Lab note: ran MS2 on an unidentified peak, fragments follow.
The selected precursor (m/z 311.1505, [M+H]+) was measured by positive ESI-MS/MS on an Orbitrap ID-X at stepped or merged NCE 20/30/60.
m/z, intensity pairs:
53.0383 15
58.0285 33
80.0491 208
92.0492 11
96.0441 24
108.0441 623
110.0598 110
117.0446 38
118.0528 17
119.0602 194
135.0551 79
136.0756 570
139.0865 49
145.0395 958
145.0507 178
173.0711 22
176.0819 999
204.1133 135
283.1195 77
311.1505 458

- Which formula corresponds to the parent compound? C17H18N4O2
- Proposed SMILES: CCOc1ncccc1CN(C)C(=O)c1ccc2nc[nH]c2c1
- Name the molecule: N-[(2-ETHOXYPYRIDIN-3-YL)METHYL]-N-METHYL-1H-1,3-BENZODIAZOLE-5-CARBOXAMIDE
